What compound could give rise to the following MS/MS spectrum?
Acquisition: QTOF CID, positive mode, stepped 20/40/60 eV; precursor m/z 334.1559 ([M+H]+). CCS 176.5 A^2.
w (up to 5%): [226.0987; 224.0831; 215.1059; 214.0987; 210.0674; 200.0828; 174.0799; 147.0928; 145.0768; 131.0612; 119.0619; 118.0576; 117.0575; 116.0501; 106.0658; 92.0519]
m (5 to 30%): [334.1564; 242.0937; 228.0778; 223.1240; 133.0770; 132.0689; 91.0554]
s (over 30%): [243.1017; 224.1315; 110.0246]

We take [M+H]+, so the intact neutral weighs 334.1559 - 1.0073 = 333.1486 Da.
10 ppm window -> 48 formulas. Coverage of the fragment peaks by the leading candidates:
C17H20FN3O3 -0.7 ppm, 97%
C11H21FN7O2P +2.4 ppm, 98%
C20H19N3O2 +2.7 ppm, 98%
C10H17F2N9O2 +3.9 ppm, 98%
Candidate C20H19N3O2 preferred (+2.7 ppm, RDBE 13); candidates such as C10H17F2N9O2 achieve the same coverage only with more heteroatom kinds.
Fragment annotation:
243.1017 C13H13N3O2+, loss of C7H7
224.1315 C15H16N2+, loss of C5H4NO2
223.1240 C15H15N2+, loss of C5H5NO2
133.0770 C8H9N2+, loss of C12H11NO2
110.0246 C5H4NO2+, loss of C15H16N2
Answer: C20H19N3O2, c1(C(=O)N2CCN(Cc3ccccc3)c3ccccc32)ncoc1C
